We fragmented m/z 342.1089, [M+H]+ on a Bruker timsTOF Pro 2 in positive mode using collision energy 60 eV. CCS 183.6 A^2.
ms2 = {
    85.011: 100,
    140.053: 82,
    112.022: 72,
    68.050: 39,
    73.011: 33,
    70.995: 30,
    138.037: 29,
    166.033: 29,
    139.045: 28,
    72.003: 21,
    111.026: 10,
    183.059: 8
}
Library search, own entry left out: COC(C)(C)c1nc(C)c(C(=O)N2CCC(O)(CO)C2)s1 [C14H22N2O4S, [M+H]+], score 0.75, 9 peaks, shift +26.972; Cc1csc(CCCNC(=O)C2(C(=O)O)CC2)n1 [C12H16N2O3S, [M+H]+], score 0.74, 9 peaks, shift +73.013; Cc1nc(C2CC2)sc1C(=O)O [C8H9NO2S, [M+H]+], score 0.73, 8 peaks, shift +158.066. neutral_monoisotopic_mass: 341.1010. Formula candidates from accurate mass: C15H17F2N3O2S (+2.0 ppm), C14H22ClF2NO2S (-3.4 ppm), C12H16ClN7O3 (+3.8 ppm), C15H20FN3OS2 (-4.6 ppm), C21H15N3S (+8.7 ppm); 81 CHNOPSFCl formulas within 10 ppm. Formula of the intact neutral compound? C15H17F2N3O2S. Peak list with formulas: 138.037 C7H8NS+; 112.022 C5H6NS+; 68.050 C4H6N+. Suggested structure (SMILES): Cc1nc(C2CC2)sc1C(=O)NC(C)(C)c1cc(C(F)F)on1.
